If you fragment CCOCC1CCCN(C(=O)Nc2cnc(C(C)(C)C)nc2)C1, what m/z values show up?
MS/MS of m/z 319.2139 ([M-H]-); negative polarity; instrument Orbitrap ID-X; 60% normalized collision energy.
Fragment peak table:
41.003 6
41.998 52
43.018 12
112.076 7
120.020 5
133.028 10
134.035 8
150.103 16
160.051 56
161.059 40
162.067 4
176.082 100
178.098 6
303.182 17
319.212 4
